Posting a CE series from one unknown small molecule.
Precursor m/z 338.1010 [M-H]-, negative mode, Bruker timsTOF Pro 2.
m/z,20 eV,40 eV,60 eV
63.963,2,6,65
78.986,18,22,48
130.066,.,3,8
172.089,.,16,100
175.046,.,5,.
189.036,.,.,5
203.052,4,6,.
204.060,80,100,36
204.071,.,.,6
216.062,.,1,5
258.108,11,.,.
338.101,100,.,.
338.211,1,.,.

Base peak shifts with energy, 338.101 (C15H20N3O2S2-) first, then 172.089 (C10H10N3-) at the top of the ramp.
Question: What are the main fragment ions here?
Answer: 258.108 C14H16N3S-, 204.060 C10H10N3S-, 172.089 C10H10N3-, 78.986 CH3O2S-, 63.963 O2S-
Question: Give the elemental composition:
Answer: C15H21N3O2S2
Question: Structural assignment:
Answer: CCc1ccc(-c2nnc(SCC(C)CS(C)(=O)=O)[nH]2)cc1
